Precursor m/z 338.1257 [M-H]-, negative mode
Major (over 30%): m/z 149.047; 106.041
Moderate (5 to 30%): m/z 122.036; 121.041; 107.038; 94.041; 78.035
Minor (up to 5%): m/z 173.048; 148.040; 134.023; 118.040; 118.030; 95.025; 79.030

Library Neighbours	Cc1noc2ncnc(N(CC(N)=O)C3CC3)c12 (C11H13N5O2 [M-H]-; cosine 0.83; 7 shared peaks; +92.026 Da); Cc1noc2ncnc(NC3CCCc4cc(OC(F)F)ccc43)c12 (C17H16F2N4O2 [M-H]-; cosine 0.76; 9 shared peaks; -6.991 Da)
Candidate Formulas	C15H19F2N5S (+0.2 ppm), C17H17N5O3 (-0.5 ppm), C14H27Cl2N3S (+8.0 ppm); 46 CHNOPSFCl formulas within 10 ppm
Formula	C17H17N5O3
Fragments	149.047 C6H5N4O-, 134.023 C7H4NO2-, 122.036 C5H4N3O-, 107.038 C4H3N4-, 106.041 C5H4N3-, 95.025 C4H3N2O-, 94.041 C4H4N3-, 78.035 C5H4N-
Groups	lactam; methoxy; benzene ring; pyrimidine
Smiles	COc1ccc(N2CC(Nc3ncnc4onc(C)c34)CC2=O)cc1
Instrument	Bruker timsTOF Pro 2
Collision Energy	60 eV
Ccs	185.8
